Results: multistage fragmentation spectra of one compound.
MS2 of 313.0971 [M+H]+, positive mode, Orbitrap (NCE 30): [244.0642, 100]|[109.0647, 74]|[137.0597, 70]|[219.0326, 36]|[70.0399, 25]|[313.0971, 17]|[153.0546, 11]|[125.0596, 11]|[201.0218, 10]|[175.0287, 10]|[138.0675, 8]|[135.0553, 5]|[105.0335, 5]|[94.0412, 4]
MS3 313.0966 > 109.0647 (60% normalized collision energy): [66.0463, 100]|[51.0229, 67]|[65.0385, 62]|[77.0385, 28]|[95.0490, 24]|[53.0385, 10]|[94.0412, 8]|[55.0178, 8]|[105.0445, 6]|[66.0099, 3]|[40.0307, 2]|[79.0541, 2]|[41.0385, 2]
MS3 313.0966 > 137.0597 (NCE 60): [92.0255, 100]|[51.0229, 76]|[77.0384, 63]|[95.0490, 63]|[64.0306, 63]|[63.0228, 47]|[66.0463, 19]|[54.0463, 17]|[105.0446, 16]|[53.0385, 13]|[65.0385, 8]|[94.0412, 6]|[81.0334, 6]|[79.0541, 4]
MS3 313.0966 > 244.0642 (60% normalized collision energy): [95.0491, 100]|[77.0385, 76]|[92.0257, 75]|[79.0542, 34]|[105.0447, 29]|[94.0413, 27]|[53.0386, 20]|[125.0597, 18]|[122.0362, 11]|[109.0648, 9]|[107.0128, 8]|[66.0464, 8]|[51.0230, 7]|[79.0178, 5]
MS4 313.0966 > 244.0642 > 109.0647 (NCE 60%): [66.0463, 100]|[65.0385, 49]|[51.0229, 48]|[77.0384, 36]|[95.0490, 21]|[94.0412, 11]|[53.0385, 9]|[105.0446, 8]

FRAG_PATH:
C12H17N4O4S+ -(C5H8N4O3S)-> C7H9O+
C12H17N4O4S+ -(C4H8N4O2S)-> C8H9O2+
C12H17N4O4S+ -(C2H3N3)-> C10H14NO4S+ -(C3H5NO3S)-> C7H9O+
Question: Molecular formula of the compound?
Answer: C12H16N4O4S
Question: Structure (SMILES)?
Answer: COc1ccc(S(=O)(=O)NCCn2cncn2)cc1OC
